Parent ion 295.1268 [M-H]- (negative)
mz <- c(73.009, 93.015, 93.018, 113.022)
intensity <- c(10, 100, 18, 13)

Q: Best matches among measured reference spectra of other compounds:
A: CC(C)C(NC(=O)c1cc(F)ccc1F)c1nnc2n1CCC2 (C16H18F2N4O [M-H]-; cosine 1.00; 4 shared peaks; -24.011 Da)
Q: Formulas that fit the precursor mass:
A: C15H18F2N2O2 (+1.5 ppm), C8H15F3N8O (+6.7 ppm), C17H25ClS (-8.4 ppm), C12H22F2N2O2S (-9.9 ppm); 26 CHNOPSFCl formulas within 10 ppm
Q: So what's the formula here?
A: C15H18F2N2O2
Q: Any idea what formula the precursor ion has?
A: C15H17F2N2O2-
Q: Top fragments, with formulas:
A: 113.022 C6H3F2-, 93.015 C6H2F-
Q: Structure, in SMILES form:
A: O=C(NC(c1cc(F)ccc1F)C1CC1)N1CCOCC1
Q: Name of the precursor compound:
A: N-[cyclopropyl(2,5-difluorophenyl)methyl]morpholine-4-carboxamide
Q: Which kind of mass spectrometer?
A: Bruker timsTOF Pro 2
Q: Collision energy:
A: 60 eV
Q: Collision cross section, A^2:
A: 168.3
